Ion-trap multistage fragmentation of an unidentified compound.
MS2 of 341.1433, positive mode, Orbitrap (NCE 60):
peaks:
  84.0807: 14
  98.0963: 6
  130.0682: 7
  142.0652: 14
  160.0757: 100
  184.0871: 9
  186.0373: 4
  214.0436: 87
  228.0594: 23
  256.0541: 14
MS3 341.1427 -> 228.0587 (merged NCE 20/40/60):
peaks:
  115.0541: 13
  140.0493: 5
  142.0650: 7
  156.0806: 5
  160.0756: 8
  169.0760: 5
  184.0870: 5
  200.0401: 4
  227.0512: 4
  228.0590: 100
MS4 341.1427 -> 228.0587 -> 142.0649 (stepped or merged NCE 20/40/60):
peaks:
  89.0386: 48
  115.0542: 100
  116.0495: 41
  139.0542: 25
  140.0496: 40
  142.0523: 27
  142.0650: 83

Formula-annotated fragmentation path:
C18H21N4OS+ -(C6H11NO)-> C12H10N3S+
Question: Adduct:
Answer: [M+H]+
Question: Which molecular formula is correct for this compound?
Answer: C18H20N4OS
Question: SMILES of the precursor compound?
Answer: Cc1cc2nnc(SCC(=O)N3CCCCC3)n2c2ccccc12
